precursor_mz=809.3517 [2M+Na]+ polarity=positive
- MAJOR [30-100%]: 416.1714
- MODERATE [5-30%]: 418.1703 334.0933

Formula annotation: C20H28ClN3O3
Which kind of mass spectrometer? Bruker timsTOF Pro 2
Collision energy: stepped 20/40/60 eV
Collision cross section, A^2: 282.1
